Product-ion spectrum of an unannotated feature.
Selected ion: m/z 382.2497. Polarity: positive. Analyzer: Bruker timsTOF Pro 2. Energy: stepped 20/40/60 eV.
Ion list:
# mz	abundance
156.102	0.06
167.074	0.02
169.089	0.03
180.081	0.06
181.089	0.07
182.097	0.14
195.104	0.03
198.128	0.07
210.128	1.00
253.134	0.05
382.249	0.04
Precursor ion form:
[M+H]+
Anyone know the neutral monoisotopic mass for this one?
381.2416
Ion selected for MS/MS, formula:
C23H32N3O2+
Assigned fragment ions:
210.128 C15H16N+, 198.128 C14H16N+, 182.097 C13H12N+
Looking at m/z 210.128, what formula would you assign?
C15H16N+
Neutral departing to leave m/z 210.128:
C8H16N2O2
Candidate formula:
C23H31N3O2
RDBE:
10
Please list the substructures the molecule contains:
alcohol, aniline nitrogen, urea, benzene ring, pyrrolidine
Identify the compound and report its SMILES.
CCN(c1ccccc1)c1ccc(CNC(=O)N2CC(C)C(C)(CO)C2)cc1
